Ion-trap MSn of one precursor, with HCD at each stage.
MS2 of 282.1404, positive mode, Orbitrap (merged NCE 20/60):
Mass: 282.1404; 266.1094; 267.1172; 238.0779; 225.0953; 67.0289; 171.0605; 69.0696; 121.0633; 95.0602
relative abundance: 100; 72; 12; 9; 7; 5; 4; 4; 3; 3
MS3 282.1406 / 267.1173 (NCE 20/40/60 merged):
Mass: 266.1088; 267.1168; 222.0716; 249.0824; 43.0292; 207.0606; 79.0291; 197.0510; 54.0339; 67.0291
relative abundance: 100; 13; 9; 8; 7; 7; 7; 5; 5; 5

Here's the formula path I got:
C17H17FN3+, minus CH3 gives C16H14FN3+
1. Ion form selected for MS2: [M+H]+
2. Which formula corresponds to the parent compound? C17H16FN3
3. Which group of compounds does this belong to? Naphthalenes
4. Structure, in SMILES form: CC(C)c1cc(-c2ccc(F)c3ccccc23)nc(N)n1
